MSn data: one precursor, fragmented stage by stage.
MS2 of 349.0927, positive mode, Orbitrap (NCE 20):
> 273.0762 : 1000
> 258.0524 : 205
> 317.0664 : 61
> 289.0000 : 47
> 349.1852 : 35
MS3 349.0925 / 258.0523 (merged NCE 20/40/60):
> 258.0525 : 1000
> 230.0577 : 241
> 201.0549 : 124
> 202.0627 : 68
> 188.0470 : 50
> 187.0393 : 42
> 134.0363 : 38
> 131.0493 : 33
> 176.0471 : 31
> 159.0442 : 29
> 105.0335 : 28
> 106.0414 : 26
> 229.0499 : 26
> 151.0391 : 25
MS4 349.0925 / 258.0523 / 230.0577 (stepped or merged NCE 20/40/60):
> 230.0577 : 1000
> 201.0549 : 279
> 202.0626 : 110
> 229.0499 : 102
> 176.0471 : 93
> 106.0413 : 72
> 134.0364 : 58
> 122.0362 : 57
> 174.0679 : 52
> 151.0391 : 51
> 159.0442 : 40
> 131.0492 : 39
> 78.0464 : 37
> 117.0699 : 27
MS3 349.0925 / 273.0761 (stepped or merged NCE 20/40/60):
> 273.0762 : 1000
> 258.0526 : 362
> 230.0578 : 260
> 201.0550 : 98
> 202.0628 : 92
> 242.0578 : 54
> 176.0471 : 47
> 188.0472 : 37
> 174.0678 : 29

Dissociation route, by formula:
C17H17O8+, minus C3H7O3 gives C14H10O5+, minus CO gives C13H10O4+
C17H17O8+, minus C2H4O3 gives C15H13O5+
Q: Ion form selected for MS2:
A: [M+H]+
Q: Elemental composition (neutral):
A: C17H16O8
Q: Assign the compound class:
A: Diphenylethers
Q: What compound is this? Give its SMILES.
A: c1(O)cc(C)cc(Oc2c(OC)cc(O)cc2C(=O)O)c1C(=O)OC
